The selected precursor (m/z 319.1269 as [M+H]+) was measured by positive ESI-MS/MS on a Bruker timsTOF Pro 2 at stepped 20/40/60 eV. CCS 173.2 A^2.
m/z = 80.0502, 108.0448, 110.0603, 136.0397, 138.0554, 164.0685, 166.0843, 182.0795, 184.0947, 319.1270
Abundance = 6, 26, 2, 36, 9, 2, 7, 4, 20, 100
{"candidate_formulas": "C14H17F3N2O3 (+1.6 ppm), C11H22Cl2F2N4 (+2.1 ppm), C7H23ClN8S2 (+6.5 ppm), C16H24ClFOS (-7.6 ppm), C12H17ClF2N6 (+7.8 ppm); 56 CHNOPSFCl formulas within 10 ppm", "formula": "C14H17F3N2O3", "fragments": "184.0947 C7H13F3NO+; 136.0397 C7H6NO2+; 108.0448 C6H6NO+", "smiles": "c1(=O)cc(C)c(C(=O)N2CCC(CO)(C(F)(F)F)CC2)c[nH]1", "name": "5-[4-(hydroxymethyl)-4-(trifluoromethyl)piperidine-1-carbonyl]-4-methyl-1,2-dihydropyridin-2-one"}
